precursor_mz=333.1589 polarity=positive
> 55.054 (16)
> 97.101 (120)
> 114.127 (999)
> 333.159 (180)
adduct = [M+H]+
formula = C13H24N4O4S
precursor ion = C13H25N4O4S+
fragments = 114.127 C7H16N+, 97.101 C7H13+
smiles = c1(=O)n(C)cc(S(=O)(=O)NC(C)(CN)CC(C)C)c(=O)n1C
instrument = Orbitrap ID-X
collision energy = 15% (normalized)
